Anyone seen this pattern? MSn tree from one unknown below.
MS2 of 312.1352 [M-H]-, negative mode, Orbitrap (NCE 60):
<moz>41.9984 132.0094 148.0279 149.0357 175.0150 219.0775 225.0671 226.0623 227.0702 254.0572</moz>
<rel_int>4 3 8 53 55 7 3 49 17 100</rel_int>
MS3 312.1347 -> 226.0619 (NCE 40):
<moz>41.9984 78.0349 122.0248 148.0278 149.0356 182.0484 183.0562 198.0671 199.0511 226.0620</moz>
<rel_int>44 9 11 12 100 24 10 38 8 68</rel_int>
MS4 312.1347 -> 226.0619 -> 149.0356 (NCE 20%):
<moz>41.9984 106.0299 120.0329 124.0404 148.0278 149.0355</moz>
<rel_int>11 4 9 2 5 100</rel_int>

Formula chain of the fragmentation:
C17H18N3O3- -(C5H10O)-> C12H8N3O2-
Q: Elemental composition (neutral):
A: C17H19N3O3
Q: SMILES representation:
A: COc1cc(NC(=O)c2cccnc2)ccc1NC(=O)C(C)C
